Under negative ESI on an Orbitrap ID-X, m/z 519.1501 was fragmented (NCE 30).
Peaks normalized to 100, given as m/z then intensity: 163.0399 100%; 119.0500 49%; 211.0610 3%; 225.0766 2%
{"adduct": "[M-H]-", "formula": "C25H28O12", "precursor_ion": "C25H27O12-", "fragments": "163.0399 C9H7O3-, 119.0500 C8H7O-", "class": "Phenylpropanoids and polyketides > Tannins > Hydrolyzable tannins", "smiles": "COc1cc(C(=O)OCC2OC(Oc3ccccc3C=CC(=O)O)C(O)C(O)C2O)cc(OC)c1OC"}
